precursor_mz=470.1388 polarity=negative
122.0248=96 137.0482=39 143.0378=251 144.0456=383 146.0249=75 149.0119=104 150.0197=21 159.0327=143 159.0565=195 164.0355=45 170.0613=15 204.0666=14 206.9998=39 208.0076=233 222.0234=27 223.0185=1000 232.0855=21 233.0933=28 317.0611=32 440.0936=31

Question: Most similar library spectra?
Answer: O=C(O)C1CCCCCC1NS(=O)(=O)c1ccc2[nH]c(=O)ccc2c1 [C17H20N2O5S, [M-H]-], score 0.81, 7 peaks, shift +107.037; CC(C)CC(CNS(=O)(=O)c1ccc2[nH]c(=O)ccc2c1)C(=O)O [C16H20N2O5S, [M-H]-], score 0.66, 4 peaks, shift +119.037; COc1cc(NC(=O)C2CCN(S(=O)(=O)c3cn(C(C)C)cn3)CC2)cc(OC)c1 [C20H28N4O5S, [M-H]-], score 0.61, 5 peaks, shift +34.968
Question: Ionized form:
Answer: [M-H]-
Question: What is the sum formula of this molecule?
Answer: C23H25N3O6S
Question: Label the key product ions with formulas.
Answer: 440.0936 C21H18N3O6S-, 223.0185 C9H7N2O3S-, 208.0076 C9H6NO3S-, 206.9998 C9H5NO3S-, 164.0355 C8H6NO3-, 146.0249 C8H4NO2-, 144.0456 C9H6NO-, 137.0482 C7H7NO2-
Question: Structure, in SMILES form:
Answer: COc1ccc(NC(=O)C2CCN(S(=O)(=O)c3ccc4[nH]c(=O)ccc4c3)CC2)c(OC)c1
Question: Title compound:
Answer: N-(2,4-dimethoxyphenyl)-1-[(2-oxo-1,2-dihydroquinolin-6-yl)sulfonyl]piperidine-4-carboxamide
Question: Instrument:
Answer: Orbitrap ID-X
Question: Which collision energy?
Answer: NCE 60
